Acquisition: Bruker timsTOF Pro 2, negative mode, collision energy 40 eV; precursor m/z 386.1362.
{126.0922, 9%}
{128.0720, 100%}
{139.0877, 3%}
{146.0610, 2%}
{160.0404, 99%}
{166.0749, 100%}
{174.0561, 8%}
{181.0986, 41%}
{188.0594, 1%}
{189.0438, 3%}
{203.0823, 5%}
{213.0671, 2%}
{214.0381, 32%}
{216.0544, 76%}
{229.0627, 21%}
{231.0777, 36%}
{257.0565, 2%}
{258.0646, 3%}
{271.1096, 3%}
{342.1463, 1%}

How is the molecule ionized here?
[M-H]-
Formulas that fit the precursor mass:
C19H21N3O6 (+1.1 ppm), C15H25F3NO5P (+3.2 ppm), C14H25Cl2F2N5O (+7.9 ppm), C21H23FNO3P (+9.1 ppm); 107 CHNOPSFCl formulas within 10 ppm
Provide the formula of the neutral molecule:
C19H21N3O6
SMILES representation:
CN(CC(=O)N1CCCC(C(=O)O)C1)C(=O)c1ccc2c(c1)C(=O)N(C)C2=O
